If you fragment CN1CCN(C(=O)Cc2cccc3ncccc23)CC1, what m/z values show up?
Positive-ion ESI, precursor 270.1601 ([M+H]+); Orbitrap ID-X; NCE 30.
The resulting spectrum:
      mass    rel_int
---------------------
    58.065          3
    98.084          3
    99.092         15
   101.107        100
   142.065         28
   143.073          2
   144.081         11
   170.060         71
   172.076          3
   184.076          8
   227.118         12
   239.118          3
   270.160         38
